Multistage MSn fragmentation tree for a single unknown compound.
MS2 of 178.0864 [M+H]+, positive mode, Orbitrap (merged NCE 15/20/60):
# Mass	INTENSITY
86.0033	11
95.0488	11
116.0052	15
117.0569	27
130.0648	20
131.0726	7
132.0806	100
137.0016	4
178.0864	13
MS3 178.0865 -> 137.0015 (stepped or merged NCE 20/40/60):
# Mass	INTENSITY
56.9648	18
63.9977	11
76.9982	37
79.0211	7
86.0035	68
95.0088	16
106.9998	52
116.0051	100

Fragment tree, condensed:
C10H12NO2+ -(H11NO)-> C10HO+
1. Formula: C10H11NO2
2. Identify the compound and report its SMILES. O=C(O)C1(Nc2ccccc2)CC1
